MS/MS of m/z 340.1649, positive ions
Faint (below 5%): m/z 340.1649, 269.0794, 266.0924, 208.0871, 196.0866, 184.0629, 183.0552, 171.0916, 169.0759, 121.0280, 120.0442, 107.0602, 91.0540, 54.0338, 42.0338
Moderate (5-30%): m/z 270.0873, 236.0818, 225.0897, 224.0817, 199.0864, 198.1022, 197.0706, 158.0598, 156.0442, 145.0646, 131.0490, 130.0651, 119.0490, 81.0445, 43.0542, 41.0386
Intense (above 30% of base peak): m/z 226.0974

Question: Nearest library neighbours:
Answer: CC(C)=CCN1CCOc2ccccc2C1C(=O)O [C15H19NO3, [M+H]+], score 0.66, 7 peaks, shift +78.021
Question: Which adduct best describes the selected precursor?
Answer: [M+H]+
Question: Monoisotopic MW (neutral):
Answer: 339.1583
Question: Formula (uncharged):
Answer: C19H21N3O3
Question: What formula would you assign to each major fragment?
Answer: 270.0873 C14H12N3O3+; 226.0974 C13H12N3O+; 224.0817 C13H10N3O+
Question: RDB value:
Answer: 11
Question: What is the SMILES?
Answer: Cc1cc(-c2ccc(OCCC(C)C)cc2)nc2cc(C(=O)O)nn12
Question: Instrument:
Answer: Orbitrap ID-X
Question: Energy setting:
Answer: NCE 60
